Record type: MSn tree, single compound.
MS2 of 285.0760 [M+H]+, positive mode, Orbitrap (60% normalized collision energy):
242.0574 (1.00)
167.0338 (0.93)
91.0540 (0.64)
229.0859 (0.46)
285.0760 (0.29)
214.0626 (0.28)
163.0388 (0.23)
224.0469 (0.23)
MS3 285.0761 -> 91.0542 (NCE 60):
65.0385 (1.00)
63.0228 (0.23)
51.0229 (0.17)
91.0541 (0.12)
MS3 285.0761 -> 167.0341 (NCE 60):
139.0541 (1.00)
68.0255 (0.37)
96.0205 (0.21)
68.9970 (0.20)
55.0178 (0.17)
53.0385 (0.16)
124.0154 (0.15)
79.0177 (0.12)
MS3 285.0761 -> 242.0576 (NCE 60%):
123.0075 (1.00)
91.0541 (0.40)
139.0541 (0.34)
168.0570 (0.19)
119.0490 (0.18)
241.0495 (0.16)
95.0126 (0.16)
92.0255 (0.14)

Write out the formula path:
C16H13O5+ -(C2H3O)-> C14H10O4+
- Top-ranked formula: C16H12O5
- Name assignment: Prunetin
- Deduced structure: O(C)c1cc(O)c2c(=O)c(-c3ccc(O)cc3)coc2c1
